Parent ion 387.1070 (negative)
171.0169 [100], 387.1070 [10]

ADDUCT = [M-H]-
CANDIDATE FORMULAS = C9H13F5N10O2 (-0.1 ppm), C19H15F3N4O2 (-1.1 ppm), C24H20O3S (+2.5 ppm), C12H15F3N10S (-2.9 ppm), C13H21Cl2F3N6 (-3.6 ppm); 78 CHNOPSFCl formulas within 5 ppm
FORMULA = C19H15F3N4O2
SMILES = N#Cc1cc(C(=O)Nc2cccc(CN3CCCC3=O)c2)cnc1C(F)(F)F
INSTRUMENT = Orbitrap ID-X
COLLISION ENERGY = NCE 30%
